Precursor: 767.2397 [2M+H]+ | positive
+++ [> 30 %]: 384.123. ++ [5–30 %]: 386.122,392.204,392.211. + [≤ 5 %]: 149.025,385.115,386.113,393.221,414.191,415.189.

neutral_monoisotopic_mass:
383.1151
Write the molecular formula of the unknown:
C16H21N3O6S
MS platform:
Bruker timsTOF Pro 2
Energy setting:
20 eV
Collision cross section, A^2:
273.7
